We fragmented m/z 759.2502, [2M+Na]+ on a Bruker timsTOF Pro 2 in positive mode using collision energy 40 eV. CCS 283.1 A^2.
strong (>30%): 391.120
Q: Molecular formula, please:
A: C19H20N4O2S
Q: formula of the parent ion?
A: C38H40N8NaO4S2+
Q: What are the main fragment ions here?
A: 391.120 C19H20N4NaO2S+
